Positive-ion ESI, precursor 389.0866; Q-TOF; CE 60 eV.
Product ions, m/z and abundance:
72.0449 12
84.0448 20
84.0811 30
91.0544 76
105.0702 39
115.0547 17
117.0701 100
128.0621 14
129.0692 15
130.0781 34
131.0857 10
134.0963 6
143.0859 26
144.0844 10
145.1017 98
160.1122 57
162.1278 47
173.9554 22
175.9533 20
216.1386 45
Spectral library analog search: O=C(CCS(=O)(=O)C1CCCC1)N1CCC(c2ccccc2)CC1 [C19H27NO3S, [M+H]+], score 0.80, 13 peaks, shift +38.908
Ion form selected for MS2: [M+H]+
Molecular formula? C19H21BrN2O2
What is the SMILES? CC1(c2ccccc2)CCN(C(=O)CCn2cc(Br)ccc2=O)C1
